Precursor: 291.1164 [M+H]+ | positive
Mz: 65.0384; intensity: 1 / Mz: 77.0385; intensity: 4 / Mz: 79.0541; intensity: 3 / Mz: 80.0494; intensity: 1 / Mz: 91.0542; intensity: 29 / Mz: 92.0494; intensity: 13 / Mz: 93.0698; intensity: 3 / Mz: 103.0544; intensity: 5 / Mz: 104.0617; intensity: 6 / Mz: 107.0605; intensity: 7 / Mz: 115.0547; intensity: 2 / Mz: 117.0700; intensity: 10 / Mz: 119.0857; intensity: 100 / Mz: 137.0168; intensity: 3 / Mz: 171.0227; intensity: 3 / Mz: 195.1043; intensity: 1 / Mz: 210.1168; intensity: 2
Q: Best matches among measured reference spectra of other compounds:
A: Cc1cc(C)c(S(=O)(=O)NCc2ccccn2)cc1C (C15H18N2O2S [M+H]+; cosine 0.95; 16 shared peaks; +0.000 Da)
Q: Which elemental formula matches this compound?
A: C15H18N2O2S
Q: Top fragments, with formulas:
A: 119.0857 C9H11+; 117.0700 C9H9+; 92.0494 C6H6N+
Q: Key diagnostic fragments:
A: 77.0385 = phenyl
Q: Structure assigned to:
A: 2,3,4-trimethyl-N-[(pyridin-2-yl)methyl]benzene-1-sulfonamide
Q: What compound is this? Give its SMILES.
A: Cc1c(C)ccc(S(=O)(=O)NCc2ccccn2)c1C
Q: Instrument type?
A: Bruker timsTOF Pro 2
Q: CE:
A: 40 eV
Q: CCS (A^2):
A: 167.7
